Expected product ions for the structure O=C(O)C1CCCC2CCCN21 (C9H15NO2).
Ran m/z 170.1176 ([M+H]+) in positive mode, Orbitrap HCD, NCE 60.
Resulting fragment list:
**+++ over 30%** 96.080 / 124.112
**++ 5 to 30%** 122.096
**+ up to 5%** 55.054 / 70.065
